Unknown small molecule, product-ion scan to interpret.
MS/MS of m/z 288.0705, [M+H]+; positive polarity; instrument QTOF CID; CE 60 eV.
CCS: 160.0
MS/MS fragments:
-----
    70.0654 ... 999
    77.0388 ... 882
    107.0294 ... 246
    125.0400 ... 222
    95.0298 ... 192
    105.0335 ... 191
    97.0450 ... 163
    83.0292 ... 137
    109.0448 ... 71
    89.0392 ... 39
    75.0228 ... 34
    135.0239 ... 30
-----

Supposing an [M+H]+ ion, M works out to 288.0705 - 1.0073 = 287.0632 Da.
Exam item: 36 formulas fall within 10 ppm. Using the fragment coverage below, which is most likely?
C10H8F3N5O2 +0.7 ppm, 100%
C12H14FNO4S +1.6 ppm, 100%
C15H11ClFN3 +2.3 ppm, 100%
C13H10FN5S -3.0 ppm, 100%
Fragment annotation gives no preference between C12H14FNO4S and C10H8F3N5O2; C12H14FNO4S is the formula (+1.6 ppm, RDBE 6).
Main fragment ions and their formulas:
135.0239 C8H4FO+, loss of C4H11NO3S
125.0400 C7H6FO+, loss of C5H9NO3S
109.0448 C7H6F+, loss of C5H9NO4S; fluorobenzyl
107.0294 C7H4F+, loss of C5H11NO4S
105.0335 C7H5O+, loss of C5H10FNO3S; benzoyl
97.0450 C6H6F+, loss of C6H9NO4S
95.0298 C6H4F+, loss of C6H11NO4S
77.0388 C6H5+, loss of C6H10FNO4S; phenyl
70.0654 C4H8N+, loss of C8H7FO4S; pyrrolinium (proline/pyrrolidine immonium)
Final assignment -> 2-fluoro-4-methyl-5-(pyrrolidine-1-sulfonyl)benzoic acid, C12H14FNO4S, Cc1cc(F)c(C(=O)O)cc1S(=O)(=O)N1CCCC1
